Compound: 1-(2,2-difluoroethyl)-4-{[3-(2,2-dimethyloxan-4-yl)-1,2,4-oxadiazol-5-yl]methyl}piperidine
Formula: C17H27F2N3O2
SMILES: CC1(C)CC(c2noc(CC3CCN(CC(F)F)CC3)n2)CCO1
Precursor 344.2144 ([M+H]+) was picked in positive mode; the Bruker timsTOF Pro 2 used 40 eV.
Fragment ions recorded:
strong (>30%): 155.1189 [C8H15N2O+] 146.0786 [C7H10F2N+]
medium (5-30%): 190.1049 138.0926 137.1084 95.0863 [C7H11+] 83.0499 [C5H7O+]
weak (<5%): 162.1103 [C8H14F2N+] 120.0821 98.0608 86.0611
